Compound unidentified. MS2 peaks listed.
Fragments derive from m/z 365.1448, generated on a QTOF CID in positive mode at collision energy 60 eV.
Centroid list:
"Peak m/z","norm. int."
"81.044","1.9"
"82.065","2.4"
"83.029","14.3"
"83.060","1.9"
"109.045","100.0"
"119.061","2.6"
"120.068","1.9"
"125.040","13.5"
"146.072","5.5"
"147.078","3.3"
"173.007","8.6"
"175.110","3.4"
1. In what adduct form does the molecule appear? [M+H]+
2. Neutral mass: 364.1369
3. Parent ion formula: C17H22FN4O2S+
4. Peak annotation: 173.007 C7H6FO2S+, 146.072 C8H8N3+, 109.045 C7H6F+
5. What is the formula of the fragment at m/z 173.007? C7H6FO2S+
6. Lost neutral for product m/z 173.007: C10H16N4
7. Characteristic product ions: 109.045 = fluorobenzyl
8. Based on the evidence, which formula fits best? C17H21FN4O2S
9. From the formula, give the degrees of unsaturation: 9
10. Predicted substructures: secondary amine; sulfonamide; benzene ring; piperidine; pyrazole; aryl fluoride
11. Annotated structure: Cc1cccc(S(=O)(=O)N2CCC(n3ncc4c3CNC4)CC2)c1F
